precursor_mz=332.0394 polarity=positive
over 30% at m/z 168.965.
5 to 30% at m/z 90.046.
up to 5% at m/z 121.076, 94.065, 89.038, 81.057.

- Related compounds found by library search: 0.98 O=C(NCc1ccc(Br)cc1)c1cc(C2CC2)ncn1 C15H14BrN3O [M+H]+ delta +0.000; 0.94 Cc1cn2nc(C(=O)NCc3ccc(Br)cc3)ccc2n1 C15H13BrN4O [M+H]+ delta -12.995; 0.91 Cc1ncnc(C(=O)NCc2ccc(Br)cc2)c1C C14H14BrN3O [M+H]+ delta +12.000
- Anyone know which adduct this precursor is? [M+H]+
- Predicted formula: C15H14BrN3O
- Molecular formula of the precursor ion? C15H15BrN3O+
- Note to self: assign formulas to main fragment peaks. 168.965 C7H6Br+, 121.076 C7H9N2+, 90.046 C7H6+
- Elucidated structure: O=C(NCc1ccc(Br)cc1)c1cc2c(nn1)CCC2
- Instrument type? Orbitrap ID-X
- Collision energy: 60% (normalized)
